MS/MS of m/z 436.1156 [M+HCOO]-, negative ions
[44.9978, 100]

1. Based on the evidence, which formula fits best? C16H20F3N3O3S
2. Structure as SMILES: O=C(NC1CCN(C(=O)CC(F)(F)F)CC1)c1csc(C2CCCO2)n1
3. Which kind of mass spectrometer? Orbitrap ID-X
4. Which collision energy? 15% (normalized)
